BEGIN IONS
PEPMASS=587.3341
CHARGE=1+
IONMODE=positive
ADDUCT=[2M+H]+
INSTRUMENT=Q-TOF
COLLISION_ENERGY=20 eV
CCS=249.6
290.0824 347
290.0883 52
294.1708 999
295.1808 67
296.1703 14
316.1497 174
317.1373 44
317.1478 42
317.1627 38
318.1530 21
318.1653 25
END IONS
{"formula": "C16H23NO4"}
